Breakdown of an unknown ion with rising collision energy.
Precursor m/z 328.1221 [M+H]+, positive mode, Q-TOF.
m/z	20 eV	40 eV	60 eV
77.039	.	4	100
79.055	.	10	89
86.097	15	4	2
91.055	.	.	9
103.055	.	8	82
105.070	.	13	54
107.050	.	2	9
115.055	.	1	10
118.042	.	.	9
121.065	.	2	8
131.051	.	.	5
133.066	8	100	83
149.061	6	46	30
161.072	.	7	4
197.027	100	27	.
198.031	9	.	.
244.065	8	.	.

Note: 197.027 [C9H9O3S+] is the top peak at low CE, replaced by 77.039 [C6H5+] once the energy is high.
fragments: 197.027 C9H9O3S+; 133.066 C9H9O+; 115.055 C9H7+; 105.070 C8H9+; 103.055 C8H7+; 86.097 C5H12N+; 79.055 C6H7+; 77.039 C6H5+
formula: C15H21NO5S
name: 2-[N-(butan-2-yl)-2-methyl-2,3-dihydro-1-benzofuran-5-sulfonamido]acetic acid
smiles: CCC(C)N(CC(=O)O)S(=O)(=O)c1ccc2c(c1)CC(C)O2
